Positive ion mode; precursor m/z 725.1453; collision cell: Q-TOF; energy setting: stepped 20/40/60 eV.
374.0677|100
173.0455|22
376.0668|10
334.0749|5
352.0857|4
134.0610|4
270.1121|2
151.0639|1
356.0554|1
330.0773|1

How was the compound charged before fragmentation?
[2M+Na]+
Which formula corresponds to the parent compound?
C16H17NO6S
Top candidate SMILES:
COc1ccc(OC)c(S(=O)(=O)Nc2ccc(C)cc2C(=O)O)c1
